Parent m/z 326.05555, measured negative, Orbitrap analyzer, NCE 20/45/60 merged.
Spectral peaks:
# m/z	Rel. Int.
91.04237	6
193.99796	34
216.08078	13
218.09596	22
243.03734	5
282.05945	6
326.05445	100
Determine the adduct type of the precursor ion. [M-H]-. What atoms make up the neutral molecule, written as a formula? C16H13ClF3NO. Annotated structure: O=C(CCc1ccccc1)Nc1cc(C(F)(F)F)ccc1Cl.
